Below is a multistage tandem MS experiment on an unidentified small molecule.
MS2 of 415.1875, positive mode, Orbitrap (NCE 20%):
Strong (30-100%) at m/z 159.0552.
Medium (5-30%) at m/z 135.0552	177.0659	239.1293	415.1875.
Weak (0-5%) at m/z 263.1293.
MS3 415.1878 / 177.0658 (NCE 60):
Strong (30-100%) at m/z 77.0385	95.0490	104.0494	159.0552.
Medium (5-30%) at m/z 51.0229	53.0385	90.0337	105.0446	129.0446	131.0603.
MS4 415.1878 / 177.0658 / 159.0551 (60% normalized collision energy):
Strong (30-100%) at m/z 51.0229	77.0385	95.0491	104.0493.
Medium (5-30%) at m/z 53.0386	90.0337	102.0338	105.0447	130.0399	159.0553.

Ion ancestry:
C23H23N6O2+, minus C14H14N4 gives C9H9N2O2+, minus H2O gives C9H7N2O+
ADDUCT	[M+H]+
FORMULA	C23H22N6O2
SMILES	Cc1cc(NC(=O)c2nn(C)c3ccccc23)ccc1NC(=O)c1cnn2c1CCC2
